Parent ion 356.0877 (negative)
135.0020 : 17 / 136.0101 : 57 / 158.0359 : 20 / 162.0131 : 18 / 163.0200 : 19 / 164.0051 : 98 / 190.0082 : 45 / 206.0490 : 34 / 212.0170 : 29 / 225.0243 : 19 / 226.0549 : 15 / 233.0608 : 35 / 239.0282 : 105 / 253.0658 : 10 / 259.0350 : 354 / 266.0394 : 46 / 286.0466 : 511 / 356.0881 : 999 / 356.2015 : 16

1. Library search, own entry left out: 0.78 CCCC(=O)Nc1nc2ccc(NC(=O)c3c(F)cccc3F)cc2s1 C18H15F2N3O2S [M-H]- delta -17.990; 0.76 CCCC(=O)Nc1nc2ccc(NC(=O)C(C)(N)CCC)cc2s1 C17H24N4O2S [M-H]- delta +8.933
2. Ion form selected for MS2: [M-H]-
3. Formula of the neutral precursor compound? C18H16FN3O2S
4. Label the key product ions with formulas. 286.0466 C14H9FN3OS-; 266.0394 C14H8N3OS-; 190.0082 C8H4N3OS-
5. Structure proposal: CCCC(=O)Nc1nc2ccc(NC(=O)c3ccccc3F)cc2s1
6. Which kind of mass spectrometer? Bruker timsTOF Pro 2
7. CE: 20/40/60 eV combined
8. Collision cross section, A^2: 191.0
